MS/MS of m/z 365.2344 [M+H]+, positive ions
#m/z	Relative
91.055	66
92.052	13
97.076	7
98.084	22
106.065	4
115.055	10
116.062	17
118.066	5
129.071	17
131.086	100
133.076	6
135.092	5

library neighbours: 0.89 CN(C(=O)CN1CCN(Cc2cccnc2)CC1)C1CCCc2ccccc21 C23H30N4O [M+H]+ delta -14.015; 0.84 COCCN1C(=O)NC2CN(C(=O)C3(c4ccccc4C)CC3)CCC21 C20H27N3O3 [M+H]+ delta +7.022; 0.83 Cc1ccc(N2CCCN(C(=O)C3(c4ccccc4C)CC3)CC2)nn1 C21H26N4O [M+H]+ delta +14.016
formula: C22H28N4O
fragments: 133.076 C8H9N2+, 131.086 C10H11+, 129.071 C10H9+, 116.062 C9H8+, 115.055 C9H7+, 98.084 C5H10N2+, 97.076 C5H9N2+, 91.055 C7H7+
smiles: N1(Cc2ccccn2)CCN(CC(=O)NC2CCCc3ccccc32)CC1
name: 2-{4-[(pyridin-2-yl)methyl]piperazin-1-yl}-N-(1,2,3,4-tetrahydronaphthalen-1-yl)acetamide
instrument: Bruker timsTOF Pro 2
collision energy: 60 eV
ccs: 194.6
